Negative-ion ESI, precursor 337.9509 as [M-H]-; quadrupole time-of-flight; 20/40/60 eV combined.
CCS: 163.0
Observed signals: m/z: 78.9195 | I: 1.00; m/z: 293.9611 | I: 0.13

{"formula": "C10H11BrFNO4S", "fragments": "293.9611 C9H10BrFNO2S-, 78.9195 Br-", "diagnostic_ions": "78.9195 = bromide", "smiles": "Cc1c(Br)cc(S(=O)(=O)NCCF)cc1C(=O)O"}
